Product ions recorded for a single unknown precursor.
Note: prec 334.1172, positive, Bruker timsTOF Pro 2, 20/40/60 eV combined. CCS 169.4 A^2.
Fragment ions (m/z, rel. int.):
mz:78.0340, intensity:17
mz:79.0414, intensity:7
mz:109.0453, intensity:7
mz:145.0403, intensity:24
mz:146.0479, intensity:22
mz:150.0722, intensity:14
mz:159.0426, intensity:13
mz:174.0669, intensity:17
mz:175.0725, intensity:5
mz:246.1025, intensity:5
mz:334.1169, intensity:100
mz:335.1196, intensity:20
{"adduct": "[M+H]+", "fragments": "246.1025 C16H12N3+, 174.0669 C9H8N3O+, 159.0426 C8H6F3+, 146.0479 C8H6N2O+, 145.0403 C8H5N2O+, 109.0453 C7H6F+", "formula": "C17H14F3N3O", "smiles": "CN(Cc1ccccc1C(F)(F)F)c1cc(=O)n2ccccc2n1"}
